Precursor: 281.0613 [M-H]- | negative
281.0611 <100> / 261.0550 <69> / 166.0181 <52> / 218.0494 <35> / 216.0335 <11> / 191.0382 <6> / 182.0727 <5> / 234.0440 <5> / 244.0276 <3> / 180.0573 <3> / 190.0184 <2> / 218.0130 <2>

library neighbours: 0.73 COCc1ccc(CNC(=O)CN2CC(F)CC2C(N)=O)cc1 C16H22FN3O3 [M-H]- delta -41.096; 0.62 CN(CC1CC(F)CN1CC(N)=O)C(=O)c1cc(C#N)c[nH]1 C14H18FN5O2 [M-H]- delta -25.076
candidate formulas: C12H12ClFN4O (+0.7 ppm), C7H9F3N6O3 (-0.9 ppm), C9H13ClF2N4O2 (-3.3 ppm), C12H15ClN4S (-7.2 ppm), C14H15ClO4 (+9.5 ppm); 42 CHNOPSFCl formulas within 10 ppm
formula: C12H12ClFN4O
neutral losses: FH (hydrogen fluoride) to 261.0550
smiles: Clc1cnc(N2CC(F)CC2C(N)=O)c(C#N)c1C
instrument: Bruker timsTOF Pro 2
collision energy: 20/40/60 eV combined
ccs: 157.6
